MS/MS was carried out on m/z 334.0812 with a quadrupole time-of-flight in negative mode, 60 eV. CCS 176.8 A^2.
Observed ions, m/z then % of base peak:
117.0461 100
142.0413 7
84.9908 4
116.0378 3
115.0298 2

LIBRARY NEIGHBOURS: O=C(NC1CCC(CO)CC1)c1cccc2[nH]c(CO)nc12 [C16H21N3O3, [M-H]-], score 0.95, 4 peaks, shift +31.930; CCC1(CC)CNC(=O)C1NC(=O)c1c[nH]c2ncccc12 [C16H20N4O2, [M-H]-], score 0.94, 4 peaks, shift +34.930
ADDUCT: [M-H]-
FORMULA: C16H12F3N3O2
SMILES: O=C(NCc1ccccc1OC(F)(F)F)c1c[nH]c2ncccc12
